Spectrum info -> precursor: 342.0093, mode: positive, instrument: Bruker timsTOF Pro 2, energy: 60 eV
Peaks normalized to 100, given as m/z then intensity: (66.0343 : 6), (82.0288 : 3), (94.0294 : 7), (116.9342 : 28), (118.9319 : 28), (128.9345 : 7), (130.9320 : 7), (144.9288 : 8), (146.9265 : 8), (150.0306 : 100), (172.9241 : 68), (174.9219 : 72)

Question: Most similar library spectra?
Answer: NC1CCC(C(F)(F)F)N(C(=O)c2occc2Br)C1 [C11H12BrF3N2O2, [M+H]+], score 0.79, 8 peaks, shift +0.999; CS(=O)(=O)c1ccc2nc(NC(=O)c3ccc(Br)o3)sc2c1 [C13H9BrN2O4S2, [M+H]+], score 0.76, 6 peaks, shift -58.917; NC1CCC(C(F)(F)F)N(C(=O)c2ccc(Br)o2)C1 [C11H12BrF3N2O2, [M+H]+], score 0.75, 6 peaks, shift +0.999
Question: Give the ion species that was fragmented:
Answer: [M+H]+
Question: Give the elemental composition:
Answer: C12H12BrN3O4
Question: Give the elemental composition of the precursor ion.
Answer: C12H13BrN3O4+
Question: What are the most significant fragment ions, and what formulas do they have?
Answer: 172.9241 C5H2BrO2+, 150.0306 C6H4N3O2+, 144.9288 C4H2BrO+, 128.9345 C4H2Br+, 116.9342 C3H2Br+, 94.0294 C5H4NO+, 82.0288 C4H4NO+, 66.0343 C4H4N+
Question: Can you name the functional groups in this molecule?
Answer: ester, amide, furan, pyrazole, aryl bromide
Question: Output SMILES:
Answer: CCOC(=O)c1cn(C)nc1NC(=O)c1occc1Br
